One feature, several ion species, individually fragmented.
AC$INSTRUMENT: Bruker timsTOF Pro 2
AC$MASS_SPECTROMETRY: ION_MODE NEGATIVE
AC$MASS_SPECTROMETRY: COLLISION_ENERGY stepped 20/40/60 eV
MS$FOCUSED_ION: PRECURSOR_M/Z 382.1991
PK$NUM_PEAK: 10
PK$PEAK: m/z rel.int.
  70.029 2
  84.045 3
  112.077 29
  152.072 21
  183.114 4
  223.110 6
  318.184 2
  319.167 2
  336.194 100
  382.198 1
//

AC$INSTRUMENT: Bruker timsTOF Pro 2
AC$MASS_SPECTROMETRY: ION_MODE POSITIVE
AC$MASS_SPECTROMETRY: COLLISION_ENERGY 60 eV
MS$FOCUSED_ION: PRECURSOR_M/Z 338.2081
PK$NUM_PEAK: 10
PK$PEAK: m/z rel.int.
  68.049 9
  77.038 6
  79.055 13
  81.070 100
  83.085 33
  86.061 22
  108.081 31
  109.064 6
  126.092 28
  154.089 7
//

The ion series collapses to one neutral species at 337.2009 from 382.1991 as [M+HCOO]-; 337.2008 from 338.2081 as [M+H]+.
1. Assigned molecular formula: C17H27N3O4
2. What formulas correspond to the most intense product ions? from the [M+H]+ precursor, 126.092 C7H12NO+; 108.081 C7H10N+; 86.061 C4H8NO+; 83.085 C6H11+; 81.070 C6H9+
3. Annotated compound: N1-[(1-cyclobutanecarbonyl-3-hydroxyazetidin-3-yl)methyl]cyclohexane-1,3-dicarboxamide
4. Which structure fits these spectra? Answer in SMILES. N(CC1(O)CN(C(=O)C2CCC2)C1)C(=O)C1CCCC(C(N)=O)C1
